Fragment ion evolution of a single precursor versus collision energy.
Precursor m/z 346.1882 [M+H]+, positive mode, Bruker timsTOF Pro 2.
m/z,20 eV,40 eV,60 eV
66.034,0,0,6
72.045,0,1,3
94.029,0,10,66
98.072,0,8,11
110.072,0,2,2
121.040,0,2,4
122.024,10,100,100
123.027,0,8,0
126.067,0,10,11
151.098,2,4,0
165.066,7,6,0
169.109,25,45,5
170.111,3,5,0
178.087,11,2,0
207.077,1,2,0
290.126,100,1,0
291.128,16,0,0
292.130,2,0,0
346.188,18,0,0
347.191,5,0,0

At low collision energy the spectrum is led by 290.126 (C13H16N5O3+); at high energy, 122.024 (C6H4NO2+) takes over.
Q: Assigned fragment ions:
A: 290.126 C13H16N5O3+, 178.087 C10H12NO2+, 169.109 C7H13N4O+, 126.067 C5H8N3O+, 122.024 C6H4NO2+, 98.072 C4H8N3+, 94.029 C5H4NO+
Q: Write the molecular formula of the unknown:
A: C17H23N5O3
Q: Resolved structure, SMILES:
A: Cc1n[nH]c(C2CN(C(=O)c3cccnc3OCC(C)C)CCO2)n1
